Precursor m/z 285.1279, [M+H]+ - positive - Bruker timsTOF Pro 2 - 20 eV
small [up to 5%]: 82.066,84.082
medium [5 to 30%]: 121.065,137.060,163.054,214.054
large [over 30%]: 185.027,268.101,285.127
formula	C13H20N2O3S
smiles	COc1ccc(S(=O)(=O)N2CCCC2CN)c(C)c1
